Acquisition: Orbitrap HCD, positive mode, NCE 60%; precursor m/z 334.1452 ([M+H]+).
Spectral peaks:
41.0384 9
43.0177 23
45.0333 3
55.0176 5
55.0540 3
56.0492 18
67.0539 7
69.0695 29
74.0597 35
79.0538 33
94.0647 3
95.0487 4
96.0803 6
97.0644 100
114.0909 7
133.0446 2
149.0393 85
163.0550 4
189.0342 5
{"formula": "C18H20FNO4", "fragments": "149.0393 C9H6FO+; 97.0644 C6H9O+; 79.0538 C6H7+; 74.0597 C3H8NO+; 69.0695 C5H9+", "smiles": "O1CCN(C(=O)Cc2coc3cc(F)ccc23)CC12CCCOC2"}
